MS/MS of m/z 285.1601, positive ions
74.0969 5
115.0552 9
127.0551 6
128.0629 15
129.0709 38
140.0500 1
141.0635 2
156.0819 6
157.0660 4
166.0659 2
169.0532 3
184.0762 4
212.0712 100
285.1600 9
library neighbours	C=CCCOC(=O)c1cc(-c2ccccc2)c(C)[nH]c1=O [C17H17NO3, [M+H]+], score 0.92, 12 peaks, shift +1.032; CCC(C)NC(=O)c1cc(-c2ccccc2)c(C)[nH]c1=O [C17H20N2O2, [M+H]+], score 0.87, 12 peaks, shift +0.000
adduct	[M+H]+
formula	C17H20N2O2
fragments	212.0712 C13H10NO2+, 184.0762 C12H10NO+, 156.0819 C11H10N+, 74.0969 C4H12N+
groups	amide, benzene ring, pyridine
smiles	CCN(CC)C(=O)c1cc(-c2ccccc2)c(C)[nH]c1=O
instrument	Bruker timsTOF Pro 2
collision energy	stepped 20/40/60 eV
ccs	167.0
